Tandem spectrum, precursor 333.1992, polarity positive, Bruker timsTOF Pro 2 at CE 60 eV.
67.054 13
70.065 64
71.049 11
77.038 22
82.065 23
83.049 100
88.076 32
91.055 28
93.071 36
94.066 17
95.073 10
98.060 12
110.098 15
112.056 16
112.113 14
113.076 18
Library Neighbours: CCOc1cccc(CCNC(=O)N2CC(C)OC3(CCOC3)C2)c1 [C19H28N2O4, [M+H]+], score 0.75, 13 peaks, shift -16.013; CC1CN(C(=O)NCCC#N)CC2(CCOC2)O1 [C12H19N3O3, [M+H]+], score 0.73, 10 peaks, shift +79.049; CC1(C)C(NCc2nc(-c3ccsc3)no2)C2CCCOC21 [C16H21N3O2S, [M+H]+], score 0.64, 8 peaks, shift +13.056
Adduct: [M+H]+
Neutral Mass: 332.1911
Candidate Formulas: C18H30ClFO2 (+0.3 ppm), C16H26F2N2O3 (+2.3 ppm), C12H25FN8S (+3.7 ppm), C10H27F2N6O2P (+5.4 ppm), C21H26F2O (-9.8 ppm); 29 CHNOPSFCl formulas within 10 ppm
Formula: C16H26F2N2O3
Groups: urea, morpholine
Smiles: CC1CN(C(=O)NCC2CCC(F)(F)CC2)CC2(CCOC2)O1
